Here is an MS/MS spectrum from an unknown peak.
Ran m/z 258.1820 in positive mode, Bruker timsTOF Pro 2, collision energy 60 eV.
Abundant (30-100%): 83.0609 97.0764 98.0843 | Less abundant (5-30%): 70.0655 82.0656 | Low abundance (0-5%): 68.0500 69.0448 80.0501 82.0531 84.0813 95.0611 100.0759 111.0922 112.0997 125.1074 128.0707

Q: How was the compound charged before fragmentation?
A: [M+H]+
Q: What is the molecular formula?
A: C12H23N3O3
Q: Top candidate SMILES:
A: CC(C)NC(=O)CN1CCN(C(C)C(=O)O)CC1
